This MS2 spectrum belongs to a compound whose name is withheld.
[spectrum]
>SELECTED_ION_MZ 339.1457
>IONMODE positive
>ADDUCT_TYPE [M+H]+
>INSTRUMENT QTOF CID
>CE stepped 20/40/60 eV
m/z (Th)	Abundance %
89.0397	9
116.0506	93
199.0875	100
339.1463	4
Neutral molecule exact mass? 338.1379. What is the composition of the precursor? C18H19N4O3+. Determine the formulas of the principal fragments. 199.0875 C12H11N2O+; 116.0506 C8H6N+; 89.0397 C7H5+. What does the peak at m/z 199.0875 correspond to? C12H11N2O+. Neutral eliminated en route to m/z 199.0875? C6H8N2O2. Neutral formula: C18H18N4O3. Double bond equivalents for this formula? 12. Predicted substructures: lactam, nitrile, benzene ring. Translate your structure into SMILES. N#Cc1cccc(CN2C(=O)CCC2c2nc(C3CCOC3)no2)c1.
